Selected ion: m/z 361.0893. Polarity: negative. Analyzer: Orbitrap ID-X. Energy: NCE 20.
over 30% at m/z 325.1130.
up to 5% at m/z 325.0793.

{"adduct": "[M+Cl]-", "neutral_mass": "326.1201", "formula": "C17H18N4OS", "fragments": "325.1130 C17H17N4OS-", "neutral_losses": "ClH (hydrogen chloride) to 325.1130", "rdbe": "11", "smiles": "c1cc(-c2cc(NC(=O)c3cccc(N(C)C)c3)c(C)s2)[nH]n1", "name": "3-(DIMETHYLAMINO)-N-[2-METHYL-5-(1H-PYRAZOL-5-YL)THIOPHEN-3-YL]BENZAMIDE"}
